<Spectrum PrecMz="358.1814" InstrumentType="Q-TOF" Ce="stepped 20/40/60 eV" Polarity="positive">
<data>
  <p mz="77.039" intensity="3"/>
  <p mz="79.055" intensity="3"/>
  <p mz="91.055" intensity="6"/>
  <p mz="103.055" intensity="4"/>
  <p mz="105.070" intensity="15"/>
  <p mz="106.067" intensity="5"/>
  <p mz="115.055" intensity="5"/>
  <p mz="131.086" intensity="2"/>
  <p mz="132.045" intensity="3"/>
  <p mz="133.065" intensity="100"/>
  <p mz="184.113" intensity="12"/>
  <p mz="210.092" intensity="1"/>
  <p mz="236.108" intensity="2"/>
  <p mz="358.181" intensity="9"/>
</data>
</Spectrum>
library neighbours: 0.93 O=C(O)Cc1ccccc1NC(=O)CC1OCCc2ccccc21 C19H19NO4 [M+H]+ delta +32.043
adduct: [M+H]+
formula: C24H23NO2
fragments: 184.113 C13H14N+, 133.065 C9H9O+, 106.067 C7H8N+, 105.070 C8H9+, 91.055 C7H7+
smiles: c1(NC(=O)CC2OCCc3ccccc32)ccccc1Cc1ccccc1
